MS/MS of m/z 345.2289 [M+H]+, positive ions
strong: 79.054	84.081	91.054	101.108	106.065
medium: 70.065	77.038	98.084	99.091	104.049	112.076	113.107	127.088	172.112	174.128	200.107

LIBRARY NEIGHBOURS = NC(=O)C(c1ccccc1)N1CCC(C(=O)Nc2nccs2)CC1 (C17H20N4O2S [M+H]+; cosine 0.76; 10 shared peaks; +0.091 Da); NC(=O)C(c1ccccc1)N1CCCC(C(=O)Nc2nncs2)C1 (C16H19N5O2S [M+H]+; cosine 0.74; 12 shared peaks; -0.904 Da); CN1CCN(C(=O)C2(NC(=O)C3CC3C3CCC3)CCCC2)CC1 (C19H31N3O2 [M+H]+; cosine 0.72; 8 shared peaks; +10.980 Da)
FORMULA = C19H28N4O2
DIAGNOSTIC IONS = 91.054 = benzyl/tropylium, 84.081 = tetrahydropyridinium (piperidine type)
GROUPS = amide, primary amine, tertiary amine, benzene ring, piperidine, piperazine
SMILES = CN1CCN(C(=O)C2CCCN(C(=O)C(N)c3ccccc3)C2)CC1
INSTRUMENT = Bruker timsTOF Pro 2
COLLISION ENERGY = 60 eV
CCS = 178.4
